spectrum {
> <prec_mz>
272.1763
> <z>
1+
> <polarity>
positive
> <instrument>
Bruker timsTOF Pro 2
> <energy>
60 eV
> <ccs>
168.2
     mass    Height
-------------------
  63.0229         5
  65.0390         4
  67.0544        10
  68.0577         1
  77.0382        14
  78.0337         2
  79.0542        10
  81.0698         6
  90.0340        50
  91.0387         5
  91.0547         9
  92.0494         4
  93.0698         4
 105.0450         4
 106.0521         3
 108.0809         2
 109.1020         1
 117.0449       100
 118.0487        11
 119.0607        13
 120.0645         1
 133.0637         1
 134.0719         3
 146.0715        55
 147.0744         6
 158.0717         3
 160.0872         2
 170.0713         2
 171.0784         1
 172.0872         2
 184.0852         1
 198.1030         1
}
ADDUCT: [M+H]+
FORMULA: C16H21N3O
FRAGMENTS: 146.0715 C8H8N3+; 119.0607 C7H7N2+; 117.0449 C7H5N2+; 91.0547 C7H7+; 90.0340 C6H4N+; 79.0542 C6H7+; 77.0382 C6H5+; 67.0544 C5H7+
SMILES: Cc1nc(N2CCC3(O)CCCCC3C2)ccc1C#N
